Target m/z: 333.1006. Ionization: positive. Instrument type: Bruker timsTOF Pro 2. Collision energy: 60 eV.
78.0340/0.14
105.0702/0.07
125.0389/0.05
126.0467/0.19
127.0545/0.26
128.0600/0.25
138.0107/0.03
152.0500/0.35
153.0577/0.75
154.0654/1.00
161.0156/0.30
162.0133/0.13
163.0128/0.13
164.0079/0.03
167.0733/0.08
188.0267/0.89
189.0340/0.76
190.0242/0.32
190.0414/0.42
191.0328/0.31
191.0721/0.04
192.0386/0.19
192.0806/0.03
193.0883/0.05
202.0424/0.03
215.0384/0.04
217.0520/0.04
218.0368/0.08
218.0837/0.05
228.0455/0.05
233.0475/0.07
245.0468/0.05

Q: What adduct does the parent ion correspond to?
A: [M+H]+
Q: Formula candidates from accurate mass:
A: C17H17ClN2O3 (+1.7 ppm), C10H14ClFN8O2 (+6.3 ppm), C18H12N4O3 (+7.2 ppm), C14H17FO8 (+7.8 ppm), C12H19F3O5S (+8.4 ppm); 83 CHNOPSFCl formulas within 10 ppm
Q: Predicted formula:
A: C17H17ClN2O3
Q: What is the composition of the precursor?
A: C17H18ClN2O3+
Q: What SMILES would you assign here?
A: c1cc(Cl)ccc1-c1cncc(C(=O)NCC2COCCO2)c1
Q: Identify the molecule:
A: 5-(4-chlorophenyl)-N-[(1,4-dioxan-2-yl)methyl]pyridine-3-carboxamide
